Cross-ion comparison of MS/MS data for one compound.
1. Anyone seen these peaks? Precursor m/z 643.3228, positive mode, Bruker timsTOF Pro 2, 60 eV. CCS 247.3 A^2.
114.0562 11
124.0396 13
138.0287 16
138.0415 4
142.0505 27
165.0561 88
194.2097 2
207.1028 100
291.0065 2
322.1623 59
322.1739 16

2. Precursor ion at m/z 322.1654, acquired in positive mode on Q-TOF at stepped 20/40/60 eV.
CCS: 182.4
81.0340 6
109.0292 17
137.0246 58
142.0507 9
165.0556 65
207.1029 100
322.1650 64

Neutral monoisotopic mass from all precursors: 321.1578 from 643.3228 as [2M+H]+, 321.1581 from 322.1654 as [M+H]+.
MolecularFormula: C17H23NO5
Identify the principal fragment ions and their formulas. from the [M+H]+ precursor, 207.1029 C12H15O3+; 165.0556 C9H9O3+; 142.0507 C6H8NO3+; 109.0292 C6H5O2+; 81.0340 C5H5O+
Tentative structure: c1(OCC)cc(C(=O)N2CCC(C(=O)O)C2)ccc1OCCC
